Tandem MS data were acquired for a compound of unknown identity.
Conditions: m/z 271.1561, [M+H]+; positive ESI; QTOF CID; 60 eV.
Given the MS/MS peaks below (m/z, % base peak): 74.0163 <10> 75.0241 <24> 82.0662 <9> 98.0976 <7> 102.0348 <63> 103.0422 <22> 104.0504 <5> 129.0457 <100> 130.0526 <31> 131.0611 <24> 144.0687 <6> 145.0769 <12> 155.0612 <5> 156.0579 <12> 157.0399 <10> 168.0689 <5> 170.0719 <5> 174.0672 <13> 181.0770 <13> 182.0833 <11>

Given [M+H]+, one obtains M = 271.1561 - 1.0073 = 270.1488 Da.
With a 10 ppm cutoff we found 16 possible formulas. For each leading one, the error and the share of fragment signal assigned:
C12H19FN4O2 -1.4 ppm, 23%
C15H18N4O +2.8 ppm, 100%
C13H23N2O2P -3.3 ppm, 26%
C7H22N6O3S +5.2 ppm, 47%
C8H15FN10 +8.5 ppm, 71%
The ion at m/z 156.0579 discriminates the candidates: C15H18N4O gives C9H6N3+, while C8H15FN10 offers no subformula.
Scoring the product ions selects C15H18N4O (mass error +2.8 ppm, RDBE 9).
Given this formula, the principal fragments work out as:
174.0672 C9H8N3O+, loss of C6H11N
157.0399 C9H5N2O+, loss of C6H14N2
156.0579 C9H6N3+, loss of C6H13NO
131.0611 C8H7N2+, loss of C7H12N2O
129.0457 C8H5N2+, loss of C7H14N2O
Likely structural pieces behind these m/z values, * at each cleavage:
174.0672 *NC(=O)c1ccnc2ccncc12
157.0399 *C(=O)c1ccnc2ccncc12
131.0611 *c1ccnc2ccncc12
129.0457 *c1ccnc2ccncc12
What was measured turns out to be CC1(C)NCCC1NC(=O)c1ccnc2ccncc12, i.e. C15H18N4O.
